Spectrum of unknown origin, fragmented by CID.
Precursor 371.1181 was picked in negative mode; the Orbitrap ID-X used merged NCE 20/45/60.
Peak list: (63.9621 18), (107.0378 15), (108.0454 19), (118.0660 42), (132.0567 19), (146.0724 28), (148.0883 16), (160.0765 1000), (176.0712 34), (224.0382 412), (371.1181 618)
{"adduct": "[M-H]-", "precursor_ion": "C18H19N4O3S-", "formula": "C18H20N4O3S", "smiles": "Cc1ncc(NS(=O)(=O)c2ccc3c(c2)CCCC(=O)N3)c(C2CC2)n1"}
